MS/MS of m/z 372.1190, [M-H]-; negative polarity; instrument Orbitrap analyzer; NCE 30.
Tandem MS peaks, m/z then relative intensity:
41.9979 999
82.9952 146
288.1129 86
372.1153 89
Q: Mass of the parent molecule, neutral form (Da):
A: 373.1260
Q: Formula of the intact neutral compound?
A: C19H20FN3O2S
Q: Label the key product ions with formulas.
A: 41.9979 CNO-
Q: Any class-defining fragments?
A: 41.9979 = cyanate
Q: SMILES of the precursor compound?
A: C12CC(CC1NC(=O)c1cccs1)CN2C(=O)NCc1cccc(F)c1
Q: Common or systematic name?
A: N-[(3-FLUOROPHENYL)METHYL]-6-(THIOPHENE-2-AMIDO)-2-AZABICYCLO[2.2.1]HEPTANE-2-CARBOXAMIDE
